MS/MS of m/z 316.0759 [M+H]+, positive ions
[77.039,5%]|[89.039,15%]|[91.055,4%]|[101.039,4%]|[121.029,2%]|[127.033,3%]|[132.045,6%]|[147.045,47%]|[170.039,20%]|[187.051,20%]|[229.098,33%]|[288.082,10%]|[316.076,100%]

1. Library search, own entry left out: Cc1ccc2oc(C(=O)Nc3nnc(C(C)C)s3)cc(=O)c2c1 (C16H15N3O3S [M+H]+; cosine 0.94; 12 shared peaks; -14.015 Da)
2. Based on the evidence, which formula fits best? C15H13N3O3S
3. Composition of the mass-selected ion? C15H14N3O3S+
4. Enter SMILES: CC(C)c1nnc(NC(=O)c2cc(=O)c3ccccc3o2)s1
5. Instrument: Bruker timsTOF Pro 2
6. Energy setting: 20/40/60 eV combined
7. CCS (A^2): 254.1
